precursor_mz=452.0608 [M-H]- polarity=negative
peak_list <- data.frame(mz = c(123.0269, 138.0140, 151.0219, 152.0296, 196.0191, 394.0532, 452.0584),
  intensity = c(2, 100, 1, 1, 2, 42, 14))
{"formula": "C21H18F3NO3S2", "class": "Benzenoids > Benzene and substituted derivatives > Phenoxyacetic acid derivatives", "groups": "carboxylic acid, thioether, benzene ring, thiazole, trifluoromethyl", "smiles": "Cc1cc(SCc2sc(-c3ccc(C(F)(F)F)cc3)nc2C)ccc1OCC(=O)O", "instrument": "Orbitrap ID-X", "collision_energy": "20% (normalized)"}
